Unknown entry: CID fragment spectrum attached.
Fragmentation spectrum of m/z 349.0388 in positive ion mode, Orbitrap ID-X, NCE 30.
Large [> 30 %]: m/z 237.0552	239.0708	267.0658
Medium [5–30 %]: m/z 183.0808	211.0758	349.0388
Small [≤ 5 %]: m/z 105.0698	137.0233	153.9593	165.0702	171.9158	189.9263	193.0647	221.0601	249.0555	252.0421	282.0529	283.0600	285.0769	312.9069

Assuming [M+H]+, what neutral mass results? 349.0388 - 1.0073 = 348.0315 Da.
Formula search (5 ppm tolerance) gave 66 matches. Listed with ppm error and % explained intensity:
C17H14ClO4P -0.9 ppm, 91%
C9H16Cl2FN4O3P -1.7 ppm, 92%
C8H14ClFN4O6S +2.5 ppm, 93%
C16H12O7S +3.3 ppm, 94%
Result: C16H12O7S (+3.3 ppm, RDBE 11). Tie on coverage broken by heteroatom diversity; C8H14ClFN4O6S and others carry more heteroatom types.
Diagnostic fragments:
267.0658 C16H11O4+, loss of H2O3S
239.0708 C15H11O3+, loss of CH2O4S
237.0552 C15H9O3+, loss of CH4O4S
211.0758 C14H11O2+, loss of C2H2O5S
Everything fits COc1ccc(-c2coc3cc(O)ccc3c2=O)cc1S(=O)(=O)O, a C16H12O7S molecule.
